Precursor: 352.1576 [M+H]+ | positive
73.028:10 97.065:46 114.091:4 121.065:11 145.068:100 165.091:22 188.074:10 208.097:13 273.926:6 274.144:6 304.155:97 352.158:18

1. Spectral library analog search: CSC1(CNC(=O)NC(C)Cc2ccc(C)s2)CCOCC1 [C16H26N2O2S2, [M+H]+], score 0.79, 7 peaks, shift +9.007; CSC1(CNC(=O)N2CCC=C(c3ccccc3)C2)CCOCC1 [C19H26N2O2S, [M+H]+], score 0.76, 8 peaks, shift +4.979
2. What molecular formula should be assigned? C18H25NO4S
3. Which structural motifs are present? amide; thioether; benzene ring
4. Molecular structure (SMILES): CSC1(CNC(=O)C2OCCOC2c2ccccc2)CCOCC1
5. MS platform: Orbitrap ID-X
6. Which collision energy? 15% (normalized)
